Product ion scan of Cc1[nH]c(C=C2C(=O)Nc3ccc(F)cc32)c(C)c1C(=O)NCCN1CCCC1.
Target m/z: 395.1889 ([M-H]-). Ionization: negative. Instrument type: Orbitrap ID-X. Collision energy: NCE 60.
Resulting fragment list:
above 30% of base peak:
41.9980 [CNO-]; 255.0931
5-30%:
94.0656 [C6H8N-]; 149.0275; 212.0747 [C13H9FN2-]; 227.0981 [C14H12FN2-]; 240.0694; 253.0774; 254.0854; 296.0833; 310.0988
below 5%:
134.0404 [C8H5FN-]; 150.0355; 162.0351; 237.0819 [C15H10FN2-]; 239.0619
